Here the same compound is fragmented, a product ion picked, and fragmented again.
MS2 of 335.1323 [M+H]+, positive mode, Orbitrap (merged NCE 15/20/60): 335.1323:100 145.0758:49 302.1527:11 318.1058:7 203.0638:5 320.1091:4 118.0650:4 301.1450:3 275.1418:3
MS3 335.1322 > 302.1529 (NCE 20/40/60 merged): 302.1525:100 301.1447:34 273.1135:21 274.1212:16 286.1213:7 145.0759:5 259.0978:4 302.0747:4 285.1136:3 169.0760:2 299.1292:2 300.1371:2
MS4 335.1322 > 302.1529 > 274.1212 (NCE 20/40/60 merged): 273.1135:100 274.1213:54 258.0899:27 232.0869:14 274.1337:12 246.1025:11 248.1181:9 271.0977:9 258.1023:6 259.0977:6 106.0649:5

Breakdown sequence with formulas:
C19H19N4S+ -(HS)-> C19H18N4+ -(C2H4)-> C17H14N4+
formula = C19H18N4S
smiles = Cc1ccc2nc(CSc3nc4c(cc3C#N)CCCC4)[nH]c2c1
